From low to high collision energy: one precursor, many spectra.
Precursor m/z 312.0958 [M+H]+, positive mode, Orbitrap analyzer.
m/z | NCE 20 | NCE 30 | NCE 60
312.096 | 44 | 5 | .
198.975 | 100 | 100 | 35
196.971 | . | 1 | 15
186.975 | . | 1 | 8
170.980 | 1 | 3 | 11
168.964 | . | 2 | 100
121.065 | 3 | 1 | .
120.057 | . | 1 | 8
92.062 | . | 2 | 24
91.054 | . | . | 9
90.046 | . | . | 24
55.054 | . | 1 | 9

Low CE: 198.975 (C8H8BrO+) most intense. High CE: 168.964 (C7H6Br+) most intense.
FRAGMENTS: 198.975 C8H8BrO+, 170.980 C7H8Br+, 168.964 C7H6Br+, 92.062 C7H8+, 90.046 C7H6+
FORMULA: C15H22BrNO
SMILES: COc1ccc(Br)cc1CNC1CCCCC1C
